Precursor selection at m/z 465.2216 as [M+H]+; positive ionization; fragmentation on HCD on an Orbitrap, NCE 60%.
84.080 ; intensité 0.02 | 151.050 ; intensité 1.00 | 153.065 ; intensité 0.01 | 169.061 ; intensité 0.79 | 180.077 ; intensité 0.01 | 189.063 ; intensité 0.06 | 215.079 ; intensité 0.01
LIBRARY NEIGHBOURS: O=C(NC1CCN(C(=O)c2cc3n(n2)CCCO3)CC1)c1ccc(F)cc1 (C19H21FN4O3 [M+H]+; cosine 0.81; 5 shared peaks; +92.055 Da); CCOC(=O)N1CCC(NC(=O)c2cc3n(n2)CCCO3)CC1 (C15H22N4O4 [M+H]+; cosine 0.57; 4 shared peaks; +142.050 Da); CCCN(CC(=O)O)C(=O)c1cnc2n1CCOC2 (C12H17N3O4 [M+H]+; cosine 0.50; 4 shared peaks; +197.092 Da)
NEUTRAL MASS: 464.2148
CANDIDATE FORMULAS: C22H27F3N6O2 (-0.9 ppm), C19H40Cl2FN2O3P (+1.2 ppm), C18H34FN6O3PS (+1.8 ppm), C25H29FN6S (-3.3 ppm); 100 CHNOPSFCl formulas within 5 ppm
FORMULA: C22H27F3N6O2
GROUPS: amide; tertiary amine; pyridine; piperidine; piperazine; pyrazole; trifluoromethyl
SMILES: O=C(c1cc2n(n1)CCCO2)N1CCC(N2CCN(c3ccc(C(F)(F)F)cn3)CC2)CC1
